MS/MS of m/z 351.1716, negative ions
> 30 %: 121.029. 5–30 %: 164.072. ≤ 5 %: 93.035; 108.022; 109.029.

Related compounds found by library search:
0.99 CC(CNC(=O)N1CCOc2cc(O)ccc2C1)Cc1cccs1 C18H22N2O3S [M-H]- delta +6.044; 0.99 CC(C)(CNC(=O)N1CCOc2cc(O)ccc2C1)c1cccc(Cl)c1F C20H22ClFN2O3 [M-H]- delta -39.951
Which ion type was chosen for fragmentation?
[M-H]-
Formula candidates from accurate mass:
C21H24N2O3 (+0.5 ppm), C13H28N4O5S (+2.4 ppm), C19H29O4P (-4.2 ppm), C11H25FN8O2S (-4.7 ppm), C21H24F4 (-7.2 ppm); 47 CHNOPSFCl formulas within 10 ppm
Top-ranked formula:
C21H24N2O3
Fragmentation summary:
164.072 C9H10NO2-, 121.029 C7H5O2-
What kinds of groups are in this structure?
phenol; urea; benzene ring
Suggested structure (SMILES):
CC1(CNC(=O)N2CCOc3cc(O)ccc3C2)Cc2ccccc2C1
Instrument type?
Bruker timsTOF Pro 2
Energy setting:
40 eV
Collision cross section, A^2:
185.5
